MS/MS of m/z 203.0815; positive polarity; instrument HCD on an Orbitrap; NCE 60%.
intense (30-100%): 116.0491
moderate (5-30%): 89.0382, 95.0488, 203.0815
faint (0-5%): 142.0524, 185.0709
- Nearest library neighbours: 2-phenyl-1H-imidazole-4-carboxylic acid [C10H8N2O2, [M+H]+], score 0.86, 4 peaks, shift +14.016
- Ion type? [M+H]+
- Monoisotopic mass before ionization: 202.0742
- Composition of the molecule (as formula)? C11H10N2O2
- Which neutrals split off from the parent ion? H2O (water) to 185.0709
- Output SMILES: Cn1nc(C(=O)O)cc1-c1ccccc1
- Library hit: 1-Methyl-5-phenyl-1H-pyrazole-3-carboxylic acid
